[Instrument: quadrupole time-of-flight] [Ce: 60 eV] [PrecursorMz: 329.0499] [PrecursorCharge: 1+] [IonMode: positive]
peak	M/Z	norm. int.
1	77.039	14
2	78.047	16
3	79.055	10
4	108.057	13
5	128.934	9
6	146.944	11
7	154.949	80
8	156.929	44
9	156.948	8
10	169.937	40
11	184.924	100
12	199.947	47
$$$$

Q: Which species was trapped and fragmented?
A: [M+H]+
Q: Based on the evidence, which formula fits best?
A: C13H17BrN2O3
Q: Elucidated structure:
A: COc1cc(C(=O)N2CCC(N)C2)cc(OC)c1Br
